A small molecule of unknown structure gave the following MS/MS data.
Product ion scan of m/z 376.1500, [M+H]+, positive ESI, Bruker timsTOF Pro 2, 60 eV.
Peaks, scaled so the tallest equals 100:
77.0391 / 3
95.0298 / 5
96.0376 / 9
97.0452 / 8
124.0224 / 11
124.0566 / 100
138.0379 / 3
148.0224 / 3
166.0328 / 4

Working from [M+H]+: M = 376.1500 - 1.0073 = 375.1427 Da.
Candidates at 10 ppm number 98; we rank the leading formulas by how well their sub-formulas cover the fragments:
C12H22FN9S2 +1.0 ppm, 100%
C19H22FN3O2S +2.8 ppm, 100%
C11H18FN9O5 +3.3 ppm, 100%
C15H22FN3O7 -3.9 ppm, 100%
C19H22FN3O2S and C12H22FN9S2 explain the fragments about equally well. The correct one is C19H22FN3O2S (+2.8 ppm, RDBE 10).
My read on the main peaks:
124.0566 C7H7FN+, loss of C12H16N2O2S
97.0452 C6H6F+, loss of C13H17N3O2S
96.0376 C6H5F+, loss of C13H18N3O2S
95.0298 C6H4F+, loss of C13H19N3O2S
Give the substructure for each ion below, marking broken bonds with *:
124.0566 *CN(*)c1ccc(F)cc1
97.0452 *c1ccc(F)cc1
96.0376 *c1ccc(F)cc1
95.0298 *c1ccc(F)cc1
Match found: C19H22FN3O2S / CC(C)N(CC(=O)Nc1ccccc1SCC(N)=O)c1ccc(F)cc1
